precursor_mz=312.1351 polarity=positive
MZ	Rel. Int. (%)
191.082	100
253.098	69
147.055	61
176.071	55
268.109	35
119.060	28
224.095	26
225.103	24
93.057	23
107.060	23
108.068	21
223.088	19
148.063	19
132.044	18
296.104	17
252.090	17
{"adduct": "[M+H]+", "neutral_mass": "311.1270", "formula": "C17H17N3O3", "fragments": "268.109 C15H14N3O2+; 253.098 C15H13N2O2+; 191.082 C10H11N2O2+; 176.071 C10H10NO2+; 147.055 C8H7N2O+", "smiles": "COc1cc2c(cc1OC)C(c1ccc(N)cc1)=NNC(=O)C2", "name": "CFM-2", "instrument": "Orbitrap ID-X", "collision_energy": "NCE 60"}
